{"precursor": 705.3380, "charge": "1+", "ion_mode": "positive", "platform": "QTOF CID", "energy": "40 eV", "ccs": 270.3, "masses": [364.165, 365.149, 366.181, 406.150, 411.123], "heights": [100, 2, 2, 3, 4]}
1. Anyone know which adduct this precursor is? [2M+Na]+
2. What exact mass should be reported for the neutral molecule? 341.1739
3. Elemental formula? C19H23N3O3
